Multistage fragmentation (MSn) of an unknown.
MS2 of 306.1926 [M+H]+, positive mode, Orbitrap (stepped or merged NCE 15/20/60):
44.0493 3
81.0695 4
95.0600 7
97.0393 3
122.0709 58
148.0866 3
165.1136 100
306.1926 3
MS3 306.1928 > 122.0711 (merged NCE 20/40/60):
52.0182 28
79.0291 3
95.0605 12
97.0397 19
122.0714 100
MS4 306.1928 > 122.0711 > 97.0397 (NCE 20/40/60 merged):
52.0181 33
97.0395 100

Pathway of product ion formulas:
C15H24N5O2+ -(C9H16N2O2)-> C6H8N3+
formula	C15H23N5O2
smiles	O=C(NC1CCC(O)CC1)N1CCN(c2cnccn2)CC1
